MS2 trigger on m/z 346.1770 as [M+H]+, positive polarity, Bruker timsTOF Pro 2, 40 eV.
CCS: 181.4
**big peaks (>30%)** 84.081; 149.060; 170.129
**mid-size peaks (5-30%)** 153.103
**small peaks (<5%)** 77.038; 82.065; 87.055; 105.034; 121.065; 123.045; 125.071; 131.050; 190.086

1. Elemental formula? C18H23N3O4
2. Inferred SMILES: O=C(Cc1ccc2c(c1)OCCO2)N1CCC(N2CCNC2=O)CC1
